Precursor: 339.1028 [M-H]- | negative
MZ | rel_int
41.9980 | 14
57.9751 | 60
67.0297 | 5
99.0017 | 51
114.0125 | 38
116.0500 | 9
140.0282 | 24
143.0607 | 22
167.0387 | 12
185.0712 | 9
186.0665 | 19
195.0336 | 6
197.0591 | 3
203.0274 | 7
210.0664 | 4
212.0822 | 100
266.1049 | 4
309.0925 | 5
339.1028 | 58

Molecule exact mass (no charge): 340.1106. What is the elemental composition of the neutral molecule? C16H16N6OS. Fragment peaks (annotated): 212.0822 C12H10N3O-; 186.0665 C10H8N3O-; 167.0387 C6H7N4S-; 143.0607 C9H7N2-; 140.0282 C5H6N3S-; 114.0125 C3H4N3S-; 99.0017 C3H3N2S-; 41.9980 CNO-. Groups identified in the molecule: amide; benzene ring; pyrazole. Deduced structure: Cc1nnc(N2CC(NC(=O)c3cccc(-n4cccn4)c3)C2)s1. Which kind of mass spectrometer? Orbitrap ID-X. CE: NCE 30%.
